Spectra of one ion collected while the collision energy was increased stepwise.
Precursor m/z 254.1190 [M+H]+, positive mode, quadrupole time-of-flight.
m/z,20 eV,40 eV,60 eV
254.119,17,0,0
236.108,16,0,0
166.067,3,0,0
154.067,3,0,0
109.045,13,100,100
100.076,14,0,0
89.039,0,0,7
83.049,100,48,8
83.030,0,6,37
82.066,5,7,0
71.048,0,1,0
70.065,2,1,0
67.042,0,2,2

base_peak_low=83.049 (C5H7O+); base_peak_high=109.045 (C7H6F+)
{"formula": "C13H16FNO3", "smiles": "O=C(Cc1ccccc1F)NCC1(O)CCOC1"}
